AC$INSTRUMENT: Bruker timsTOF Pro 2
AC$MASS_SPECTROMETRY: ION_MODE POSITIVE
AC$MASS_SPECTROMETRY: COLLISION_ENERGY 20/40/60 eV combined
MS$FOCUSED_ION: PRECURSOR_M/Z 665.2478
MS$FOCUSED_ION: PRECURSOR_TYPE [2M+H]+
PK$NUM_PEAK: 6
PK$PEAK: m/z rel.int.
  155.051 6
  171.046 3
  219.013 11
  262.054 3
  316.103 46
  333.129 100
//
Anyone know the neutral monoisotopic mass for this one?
332.1206
Identify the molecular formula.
C14H21FN2O4S
What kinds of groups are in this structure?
methoxy, primary amine, sulfonamide, benzene ring, piperidine, aryl fluoride
Propose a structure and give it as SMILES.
COc1cc(F)c(S(=O)(=O)N2CCCCC2CN)cc1OC
